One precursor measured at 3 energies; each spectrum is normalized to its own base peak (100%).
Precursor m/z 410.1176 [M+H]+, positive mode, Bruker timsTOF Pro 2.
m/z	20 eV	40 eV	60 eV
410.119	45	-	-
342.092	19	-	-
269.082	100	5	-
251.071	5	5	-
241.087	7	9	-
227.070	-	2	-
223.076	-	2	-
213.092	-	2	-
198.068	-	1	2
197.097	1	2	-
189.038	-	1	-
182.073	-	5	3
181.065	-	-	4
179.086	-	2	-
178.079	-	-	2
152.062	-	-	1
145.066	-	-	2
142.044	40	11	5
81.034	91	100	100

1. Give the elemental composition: C21H19N3O4S
2. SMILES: Cc1c(O)ccc2c(CSc3nnc(C4CC4)n3Cc3ccco3)cc(=O)oc12
